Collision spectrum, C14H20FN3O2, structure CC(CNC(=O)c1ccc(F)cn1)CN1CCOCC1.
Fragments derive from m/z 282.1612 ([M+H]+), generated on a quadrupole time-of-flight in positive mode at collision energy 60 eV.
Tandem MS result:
LARGE [30-100%]: 96.0248. MEDIUM [5-30%]: 76.0181, 123.0356, 124.0200. SMALL [0-5%]: 100.0758.
CCS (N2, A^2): 161.7
